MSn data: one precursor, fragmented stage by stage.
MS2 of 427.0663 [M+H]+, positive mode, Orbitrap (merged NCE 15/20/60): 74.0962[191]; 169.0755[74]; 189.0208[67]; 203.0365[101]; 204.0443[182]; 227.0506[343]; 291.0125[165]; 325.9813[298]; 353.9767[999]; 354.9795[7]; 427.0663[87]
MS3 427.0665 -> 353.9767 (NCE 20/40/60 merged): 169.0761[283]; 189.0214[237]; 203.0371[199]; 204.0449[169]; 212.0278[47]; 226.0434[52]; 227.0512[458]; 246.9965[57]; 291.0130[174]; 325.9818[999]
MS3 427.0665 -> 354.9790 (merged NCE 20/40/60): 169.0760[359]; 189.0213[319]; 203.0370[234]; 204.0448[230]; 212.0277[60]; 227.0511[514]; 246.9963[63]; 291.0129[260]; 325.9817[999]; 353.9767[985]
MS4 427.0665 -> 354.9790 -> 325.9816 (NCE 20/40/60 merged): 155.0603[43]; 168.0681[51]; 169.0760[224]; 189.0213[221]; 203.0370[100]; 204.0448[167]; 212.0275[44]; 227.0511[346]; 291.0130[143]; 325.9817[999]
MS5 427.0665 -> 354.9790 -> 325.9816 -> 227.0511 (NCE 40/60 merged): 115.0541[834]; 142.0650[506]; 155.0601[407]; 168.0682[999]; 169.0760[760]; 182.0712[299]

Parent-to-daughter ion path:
C17H20ClN4O3S2+ -(C4H11N)-> C13H9ClN3O3S2+
From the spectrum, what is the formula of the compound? C17H19ClN4O3S2
Structure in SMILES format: CCN(CC)C(=O)CSc1ncc2c(n1)-c1cc(Cl)ccc1N(C)S2(=O)=O
